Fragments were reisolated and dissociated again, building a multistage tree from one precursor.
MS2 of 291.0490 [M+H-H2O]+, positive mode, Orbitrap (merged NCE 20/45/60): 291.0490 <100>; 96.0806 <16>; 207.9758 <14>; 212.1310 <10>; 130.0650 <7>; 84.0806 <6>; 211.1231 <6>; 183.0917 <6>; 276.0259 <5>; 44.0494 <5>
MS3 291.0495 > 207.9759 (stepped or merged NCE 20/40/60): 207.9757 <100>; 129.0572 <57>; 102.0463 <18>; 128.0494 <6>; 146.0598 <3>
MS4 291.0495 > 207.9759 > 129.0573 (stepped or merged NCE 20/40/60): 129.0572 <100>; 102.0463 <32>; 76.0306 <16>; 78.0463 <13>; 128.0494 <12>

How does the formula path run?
C14H16BrN2+ -(C5H9N)-> C9H7BrN+ -(Br)-> C9H7N+
FORMULA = C14H17BrN2O
SMILES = C(O)(c1c[nH]c2ccc(Br)cc12)C1CCCN1C
NAME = (S)-(5-bromo-1H-indol-3-yl)((R)-1-methylpyrrolidin-2-yl)methanol
